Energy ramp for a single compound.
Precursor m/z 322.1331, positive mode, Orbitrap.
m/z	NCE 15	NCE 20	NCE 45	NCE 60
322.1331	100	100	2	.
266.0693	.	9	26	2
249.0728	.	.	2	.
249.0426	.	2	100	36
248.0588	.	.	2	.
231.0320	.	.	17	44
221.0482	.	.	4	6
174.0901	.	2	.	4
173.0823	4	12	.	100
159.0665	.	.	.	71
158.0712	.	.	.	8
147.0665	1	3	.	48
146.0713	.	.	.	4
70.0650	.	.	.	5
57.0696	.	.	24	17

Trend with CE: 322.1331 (C14H20N5O2S+) dominant early, 173.0823 (C9H9N4+) dominant late.
Q: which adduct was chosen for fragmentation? [M+H]+. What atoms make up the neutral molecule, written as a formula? C14H19N5O2S. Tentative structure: CN(CC1CN(c2ccc3nccn3n2)C1)S(=O)(=O)C1CC1.
